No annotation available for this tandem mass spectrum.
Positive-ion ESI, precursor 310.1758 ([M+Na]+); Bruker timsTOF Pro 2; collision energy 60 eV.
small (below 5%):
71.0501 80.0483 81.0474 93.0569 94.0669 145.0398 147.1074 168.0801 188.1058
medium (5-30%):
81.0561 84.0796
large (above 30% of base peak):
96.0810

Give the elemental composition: C14H21N7. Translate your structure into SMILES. Cc1cnn(CC2CCCN2Cc2nnnn2C2CC2)c1.
